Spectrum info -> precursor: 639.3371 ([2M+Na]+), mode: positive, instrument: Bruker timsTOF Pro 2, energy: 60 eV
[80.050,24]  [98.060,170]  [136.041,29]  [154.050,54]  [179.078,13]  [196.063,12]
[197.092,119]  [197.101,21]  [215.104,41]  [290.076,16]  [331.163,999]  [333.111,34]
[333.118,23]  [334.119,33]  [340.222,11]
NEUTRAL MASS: 308.1736
FORMULA: C16H24N2O4
SMILES: O=C1CCC(=O)N1CCC(=O)N1CCOCC12CCCCC2
